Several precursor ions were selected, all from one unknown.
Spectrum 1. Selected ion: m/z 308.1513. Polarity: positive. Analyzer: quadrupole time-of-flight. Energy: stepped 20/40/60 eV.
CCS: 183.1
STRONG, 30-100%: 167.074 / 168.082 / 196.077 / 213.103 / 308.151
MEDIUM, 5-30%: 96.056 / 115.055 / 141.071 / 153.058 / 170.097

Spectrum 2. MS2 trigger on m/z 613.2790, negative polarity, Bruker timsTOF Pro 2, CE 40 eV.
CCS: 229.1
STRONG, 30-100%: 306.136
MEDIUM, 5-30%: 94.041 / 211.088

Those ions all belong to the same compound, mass 307.1440 from 308.1513 as [M+H]+; 307.1431 from 613.2790 as [2M-H]-.
FORMULA	C17H17N5O
FRAGMENTS	from the [M+H]+ precursor, 213.103 C13H13N2O+; 196.077 C13H10NO+; 168.082 C12H10N+; 167.074 C12H9N+; 96.056 C4H6N3+
NAME	5-(4-methylphenyl)-N-[1-(1H-1,2,4-triazol-3-yl)ethyl]pyridine-3-carboxamide
SMILES	Cc1ccc(-c2cncc(C(=O)NC(C)c3nc[nH]n3)c2)cc1
